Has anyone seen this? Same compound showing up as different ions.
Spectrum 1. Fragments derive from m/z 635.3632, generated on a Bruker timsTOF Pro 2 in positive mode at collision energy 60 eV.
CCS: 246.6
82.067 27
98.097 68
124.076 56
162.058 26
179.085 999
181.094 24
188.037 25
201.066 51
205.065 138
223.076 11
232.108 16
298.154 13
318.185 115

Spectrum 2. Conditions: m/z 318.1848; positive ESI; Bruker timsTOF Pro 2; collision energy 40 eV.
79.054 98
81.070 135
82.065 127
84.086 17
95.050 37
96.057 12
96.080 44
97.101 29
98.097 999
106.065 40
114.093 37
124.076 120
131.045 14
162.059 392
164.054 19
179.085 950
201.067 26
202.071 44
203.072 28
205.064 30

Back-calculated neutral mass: 317.1780 from 635.3632 as [2M+H]+, 317.1775 from 318.1848 as [M+H]+.
Formula	C14H27N3O3S
Fragments	from the [M+H]+ precursor, 162.059 C6H12NO2S+, 124.076 C7H10NO+, 98.097 C6H12N+, 82.065 C5H8N+, 81.070 C6H9+
Smiles	CC1CCC(CNC(=O)N2CCC(CS(N)(=O)=O)CC2)C1
